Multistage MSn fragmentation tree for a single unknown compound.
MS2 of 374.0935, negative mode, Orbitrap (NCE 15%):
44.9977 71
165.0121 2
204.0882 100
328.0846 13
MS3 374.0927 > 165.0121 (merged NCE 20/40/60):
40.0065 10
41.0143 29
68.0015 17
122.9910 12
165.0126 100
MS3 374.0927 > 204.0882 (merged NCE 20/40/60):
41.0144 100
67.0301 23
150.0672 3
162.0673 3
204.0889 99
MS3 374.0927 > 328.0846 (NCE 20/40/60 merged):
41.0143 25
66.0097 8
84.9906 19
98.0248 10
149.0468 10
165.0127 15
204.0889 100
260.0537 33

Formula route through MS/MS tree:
C16H16N5O4S- -(C7H6O3S)-> C9H10N5O-
Adduct	[M+HCOO]-
Formula	C15H15N5O2S
Smiles	Cc1cc(OC2CN(C(=O)Cc3ccsc3)C2)n2ncnc2n1
